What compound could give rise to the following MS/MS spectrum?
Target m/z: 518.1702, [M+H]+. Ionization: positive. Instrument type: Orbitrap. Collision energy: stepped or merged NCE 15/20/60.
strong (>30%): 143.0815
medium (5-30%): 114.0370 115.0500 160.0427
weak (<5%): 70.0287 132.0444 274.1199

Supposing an [M+H]+ ion, M works out to 518.1702 - 1.0073 = 517.1629 Da.
Candidate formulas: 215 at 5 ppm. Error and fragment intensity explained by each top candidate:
C21H29F2N5O4S2 0.0 ppm, 100%
C23H27N5O7S -0.4 ppm, 100%
C19H23F4N9O2S -0.4 ppm, 100%
C14H29FN9O7PS -0.6 ppm, 100%
C20H31ClF3N3O5S +0.8 ppm, 100%
Result: C23H27N5O7S (-0.4 ppm, RDBE 13). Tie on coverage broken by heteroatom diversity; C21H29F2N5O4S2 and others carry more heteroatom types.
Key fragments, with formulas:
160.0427 C6H10NO2S+, loss of C17H18N4O5
143.0815 C6H11N2O2+, loss of C17H17N3O5S
132.0444 C8H6NO+, loss of C15H22N4O6S
115.0500 C4H7N2O2+, loss of C19H21N3O5S
114.0370 C5H8NS+, loss of C18H20N4O7
Which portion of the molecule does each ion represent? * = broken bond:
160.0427 *C1SC(C)(C)C(C(=O)O)N1*
143.0815 *N1CCN(CC)C(=O)C1=O
115.0500 *N1CCN(*)C(=O)C1=O
Likely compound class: Amino acids, peptides, and analogues
The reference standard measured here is piperacillin, C23H27N5O7S, CCN1CCN(C(=O)NC(C(=O)NC2C(=O)N3C2SC(C)(C)C3C(=O)O)c2ccccc2)C(=O)C1=O.
